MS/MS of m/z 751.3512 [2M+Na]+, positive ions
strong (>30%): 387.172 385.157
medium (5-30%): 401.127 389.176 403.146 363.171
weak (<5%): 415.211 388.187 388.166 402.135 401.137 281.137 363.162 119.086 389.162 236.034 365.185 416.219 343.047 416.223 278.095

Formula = C19H28N2O3S
Fragments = 363.171 C17H28N2NaO3S+
Groups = amide, sulfonamide, benzene ring
Name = N-[2-methyl-5-({1,3,3-trimethylbicyclo[2.2.1]heptan-2-yl}sulfamoyl)phenyl]acetamide
Smiles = CC(=O)Nc1cc(S(=O)(=O)NC2C3(C)CCC(C3)C2(C)C)ccc1C
Instrument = Bruker timsTOF Pro 2
Collision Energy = 40 eV
Ccs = 273.9
